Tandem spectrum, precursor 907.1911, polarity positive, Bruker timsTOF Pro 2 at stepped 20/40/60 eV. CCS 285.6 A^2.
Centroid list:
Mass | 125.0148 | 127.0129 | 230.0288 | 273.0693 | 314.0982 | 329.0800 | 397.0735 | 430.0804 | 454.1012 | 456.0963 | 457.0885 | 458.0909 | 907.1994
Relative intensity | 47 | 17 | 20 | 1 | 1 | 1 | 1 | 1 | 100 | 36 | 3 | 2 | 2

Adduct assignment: [2M+H]+
State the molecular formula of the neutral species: C20H21ClFN3O4S
Best-matching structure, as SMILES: CCNS(=O)(=O)c1ccc(F)c(C(=O)N2CCN(Cc3cccc(Cl)c3)C(=O)C2)c1
